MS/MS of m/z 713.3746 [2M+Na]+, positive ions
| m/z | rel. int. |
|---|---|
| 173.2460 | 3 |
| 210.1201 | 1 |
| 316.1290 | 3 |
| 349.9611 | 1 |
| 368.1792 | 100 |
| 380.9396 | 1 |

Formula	C16H23N7O2
Precursor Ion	C32H46N14NaO4+
Instrument	Bruker timsTOF Pro 2
Collision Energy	20 eV
Ccs	262.7
